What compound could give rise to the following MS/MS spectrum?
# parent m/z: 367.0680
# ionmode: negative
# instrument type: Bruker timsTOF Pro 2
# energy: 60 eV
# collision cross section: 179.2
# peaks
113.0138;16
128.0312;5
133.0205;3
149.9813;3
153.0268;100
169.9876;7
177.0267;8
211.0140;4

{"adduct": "[M-H]-", "formula": "C15H14F2N4O3S", "groups": "amide, aniline nitrogen, benzene ring, morpholine, thiazole, aryl fluoride", "smiles": "NC(=O)C1CN(C(=O)c2csc(Nc3cc(F)cc(F)c3)n2)CCO1"}
